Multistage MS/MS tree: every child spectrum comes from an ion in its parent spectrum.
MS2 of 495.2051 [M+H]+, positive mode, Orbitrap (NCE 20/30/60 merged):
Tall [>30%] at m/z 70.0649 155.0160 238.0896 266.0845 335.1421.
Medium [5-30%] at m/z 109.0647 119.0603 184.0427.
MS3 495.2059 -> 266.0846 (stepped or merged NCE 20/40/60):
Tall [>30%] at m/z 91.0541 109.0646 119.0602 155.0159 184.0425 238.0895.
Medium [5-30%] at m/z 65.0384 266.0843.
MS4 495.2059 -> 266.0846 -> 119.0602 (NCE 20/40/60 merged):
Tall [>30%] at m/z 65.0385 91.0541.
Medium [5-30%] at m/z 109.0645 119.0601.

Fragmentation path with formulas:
C26H31N4O4S+ -(C13H15N3O)-> C13H16NO3S+
1. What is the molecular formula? C26H30N4O4S
2. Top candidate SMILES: Cc1ccc(S(=O)(=O)N2CCCC(C(=O)N3CCCC3c3nc(-c4ccccc4C)no3)C2)cc1
3. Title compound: 1-(4-METHYLBENZENESULFONYL)-3-{2-[3-(2-METHYLPHENYL)-1,2,4-OXADIAZOL-5-YL]PYRROLIDINE-1-CARBONYL}PIPERIDINE
